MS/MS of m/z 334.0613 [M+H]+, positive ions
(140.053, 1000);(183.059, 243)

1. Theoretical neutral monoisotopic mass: 333.0530
2. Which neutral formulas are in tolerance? C11H13F2N5OS2 (+3.2 ppm), C9H17ClFN3O5S (-6.4 ppm), C8H11F4N5O3S (+6.5 ppm), C12H16Cl2F3NO2 (+9.0 ppm); 89 CHNOPSFCl formulas within 10 ppm
3. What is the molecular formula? C11H13F2N5OS2
4. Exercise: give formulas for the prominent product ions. 183.059 C8H11N2OS+
5. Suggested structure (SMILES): Cc1cnc(C(C)(C)NC(=O)Nc2nnc(C(F)F)s2)s1
6. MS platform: Bruker timsTOF Pro 2
7. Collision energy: 20 eV
8. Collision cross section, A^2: 173.8
